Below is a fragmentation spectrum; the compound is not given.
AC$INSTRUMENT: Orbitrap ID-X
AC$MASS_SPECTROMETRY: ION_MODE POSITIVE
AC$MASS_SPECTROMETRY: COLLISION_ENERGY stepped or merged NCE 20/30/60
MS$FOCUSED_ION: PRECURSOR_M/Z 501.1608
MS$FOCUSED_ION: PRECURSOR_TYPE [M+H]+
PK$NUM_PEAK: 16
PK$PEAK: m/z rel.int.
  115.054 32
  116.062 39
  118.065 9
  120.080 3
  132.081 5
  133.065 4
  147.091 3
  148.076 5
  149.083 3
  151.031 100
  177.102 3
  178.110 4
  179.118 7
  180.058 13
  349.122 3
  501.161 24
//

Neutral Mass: 500.1537
Precursor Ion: C26H30ClN2O4S+
Fragments: 180.058 C10H11ClN+; 151.031 C9H8Cl+; 118.065 C8H8N+; 116.062 C9H8+; 115.054 C9H7+
Formula: C26H29ClN2O4S
Rdbe: 13
Class: Benzene and substituted derivatives / Sulfanilides
Groups: alcohol; methoxy; tertiary amine; aniline nitrogen; sulfonamide; benzene ring; aryl chloride
Smiles: c1cccc(CN(C)CC=Cc2ccc(Cl)cc2)c1N(CCO)S(=O)(=O)c1ccc(OC)cc1
Name: kn-93
